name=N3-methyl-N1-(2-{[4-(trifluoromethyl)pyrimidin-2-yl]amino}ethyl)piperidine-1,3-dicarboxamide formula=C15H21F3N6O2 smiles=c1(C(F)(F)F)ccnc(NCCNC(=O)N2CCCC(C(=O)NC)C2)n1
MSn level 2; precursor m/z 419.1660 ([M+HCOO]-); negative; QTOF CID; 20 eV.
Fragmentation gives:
141.104:2 231.050:70 373.161:100
Collision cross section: 194.0
